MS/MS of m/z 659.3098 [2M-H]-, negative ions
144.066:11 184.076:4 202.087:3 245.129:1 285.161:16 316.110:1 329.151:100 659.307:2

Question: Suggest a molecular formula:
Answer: C18H22N2O4
Question: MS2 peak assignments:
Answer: 329.151 C18H21N2O4-, 285.161 C17H21N2O2-, 184.076 C12H10NO-, 144.066 C6H10NO3-
Question: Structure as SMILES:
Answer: CCc1cccc2c(CC(=O)N3CCOC(CC(=O)O)C3)c[nH]c12
Question: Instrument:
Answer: Bruker timsTOF Pro 2
Question: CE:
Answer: 20/40/60 eV combined
Question: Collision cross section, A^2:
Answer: 250.2
